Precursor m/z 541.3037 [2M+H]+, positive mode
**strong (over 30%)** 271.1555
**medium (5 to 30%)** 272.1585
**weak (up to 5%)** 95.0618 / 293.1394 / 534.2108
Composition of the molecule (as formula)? C15H18N4O
Interpreted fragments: 271.1555 C15H19N4O+
Functional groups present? lactam, aniline nitrogen, benzene ring, pyrazole
Top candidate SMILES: CC1CN(Cc2ccnn2C)c2ccccc2NC1=O
Instrument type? Bruker timsTOF Pro 2
CE: 20 eV
Collision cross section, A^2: 224.6
